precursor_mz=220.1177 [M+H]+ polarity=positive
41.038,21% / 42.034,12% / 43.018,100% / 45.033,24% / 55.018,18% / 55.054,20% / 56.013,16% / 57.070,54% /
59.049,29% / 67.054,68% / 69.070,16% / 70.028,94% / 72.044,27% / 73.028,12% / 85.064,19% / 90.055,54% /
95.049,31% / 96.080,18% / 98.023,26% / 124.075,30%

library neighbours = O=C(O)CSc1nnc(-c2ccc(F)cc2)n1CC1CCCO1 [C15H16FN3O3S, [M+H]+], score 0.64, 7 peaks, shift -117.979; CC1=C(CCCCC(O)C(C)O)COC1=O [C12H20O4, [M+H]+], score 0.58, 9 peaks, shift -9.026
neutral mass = 219.1107
candidate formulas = C9H17NO5 (-1.1 ppm), C5H13F4N5 (-1.3 ppm)
formula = C9H17NO5
diagnostic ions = 57.070 = butyl cation
np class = Amino acids and Peptides > Small peptides
smiles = CC(C)(CO)C(O)C(=O)NCCC(=O)O
name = pantothenic acid
instrument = Orbitrap ID-X
collision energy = NCE 60
